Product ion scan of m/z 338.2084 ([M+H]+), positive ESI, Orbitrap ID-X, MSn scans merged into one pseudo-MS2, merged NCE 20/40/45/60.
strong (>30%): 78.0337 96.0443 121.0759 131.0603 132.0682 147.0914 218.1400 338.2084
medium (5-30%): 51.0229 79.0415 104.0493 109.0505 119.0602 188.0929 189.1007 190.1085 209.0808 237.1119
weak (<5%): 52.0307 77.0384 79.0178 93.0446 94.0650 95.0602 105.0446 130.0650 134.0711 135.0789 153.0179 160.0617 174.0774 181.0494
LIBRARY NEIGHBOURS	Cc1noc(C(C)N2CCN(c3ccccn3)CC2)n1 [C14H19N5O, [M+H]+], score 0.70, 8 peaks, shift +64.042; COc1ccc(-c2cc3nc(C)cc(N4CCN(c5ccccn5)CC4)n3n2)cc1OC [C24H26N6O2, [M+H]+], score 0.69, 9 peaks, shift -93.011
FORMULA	C18H23N7
PRECURSOR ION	C18H24N7+
SMILES	CCCc1c(C)nc2ncnn2c1N1CCN(c2ccccn2)CC1
NAME	1-{5-METHYL-6-PROPYL-[1,2,4]TRIAZOLO[1,5-A]PYRIMIDIN-7-YL}-4-(PYRIDIN-2-YL)PIPERAZINE
